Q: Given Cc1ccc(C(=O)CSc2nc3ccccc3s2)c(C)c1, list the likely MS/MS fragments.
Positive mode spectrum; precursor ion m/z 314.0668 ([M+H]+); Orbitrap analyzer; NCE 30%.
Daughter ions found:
mz|rel_int
105.0694|3
119.0850|17
133.0643|100
147.0799|60
167.9931|3
179.9932|70
198.0041|2
207.9882|57
296.0560|3
314.0668|18
